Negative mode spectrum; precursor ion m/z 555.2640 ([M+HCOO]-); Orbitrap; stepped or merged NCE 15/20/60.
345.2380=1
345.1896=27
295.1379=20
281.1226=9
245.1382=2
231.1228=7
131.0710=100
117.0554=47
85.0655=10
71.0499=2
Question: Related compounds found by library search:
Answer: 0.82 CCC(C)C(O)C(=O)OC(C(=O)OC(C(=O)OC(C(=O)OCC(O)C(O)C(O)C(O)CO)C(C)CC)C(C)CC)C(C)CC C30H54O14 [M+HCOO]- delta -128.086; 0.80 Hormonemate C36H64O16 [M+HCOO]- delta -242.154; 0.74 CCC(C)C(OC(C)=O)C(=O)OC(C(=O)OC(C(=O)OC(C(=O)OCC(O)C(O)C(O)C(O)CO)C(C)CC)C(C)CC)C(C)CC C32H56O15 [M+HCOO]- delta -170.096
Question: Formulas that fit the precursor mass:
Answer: C20H34N10O6 (-0.9 ppm), C23H42O12 (-3.6 ppm), C25H48Cl2N2S2 (+4.3 ppm); 105 CHNOPSFCl formulas within 5 ppm
Question: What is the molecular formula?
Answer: C23H42O12
Question: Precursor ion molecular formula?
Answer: C24H43O14-
Question: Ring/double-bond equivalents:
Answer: 3
Question: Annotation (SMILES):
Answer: CCC(C)C(O)C(=O)OC(C(=O)OC(C(=O)OCC(O)C(O)C(O)C(O)CO)C(C)CC)C(C)C
